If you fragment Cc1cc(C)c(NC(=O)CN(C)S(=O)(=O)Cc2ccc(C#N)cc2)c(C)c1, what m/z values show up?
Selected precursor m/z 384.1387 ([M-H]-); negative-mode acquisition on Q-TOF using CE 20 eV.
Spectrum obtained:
+++ (>30%): 116.051 [C8H6N-]
++ (5-30%): 180.013 [C8H6NO2S-] 205.135 [C12H17N2O-] 384.140 [C20H22N3O3S-]
